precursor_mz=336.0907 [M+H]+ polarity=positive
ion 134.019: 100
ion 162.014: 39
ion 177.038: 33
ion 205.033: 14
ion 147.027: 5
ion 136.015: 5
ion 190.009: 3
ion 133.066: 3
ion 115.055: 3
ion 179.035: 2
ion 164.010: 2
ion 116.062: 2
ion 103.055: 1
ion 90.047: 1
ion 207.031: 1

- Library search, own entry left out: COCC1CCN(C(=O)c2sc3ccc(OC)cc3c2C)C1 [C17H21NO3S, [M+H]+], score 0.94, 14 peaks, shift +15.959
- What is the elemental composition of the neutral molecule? C16H17NO5S
- Peak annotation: 205.033 C11H9O2S+, 177.038 C10H9OS+, 162.014 C9H6OS+, 147.027 C9H7S+, 134.019 C8H6S+
- Compound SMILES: c1cc2sc(C(=O)N3CCOC(C(=O)O)C3)c(C)c2cc1OC
- Instrument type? Bruker timsTOF Pro 2
- Collision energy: 60 eV
- CCS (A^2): 174.9
